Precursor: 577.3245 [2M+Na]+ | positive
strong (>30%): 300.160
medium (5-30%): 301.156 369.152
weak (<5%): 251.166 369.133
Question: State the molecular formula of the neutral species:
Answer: C16H23NO3
Question: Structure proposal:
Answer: CCOCC(=O)N1CCOC(CCc2ccccc2)C1
Question: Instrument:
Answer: Bruker timsTOF Pro 2
Question: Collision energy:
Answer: 60 eV
Question: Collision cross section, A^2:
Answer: 251.5
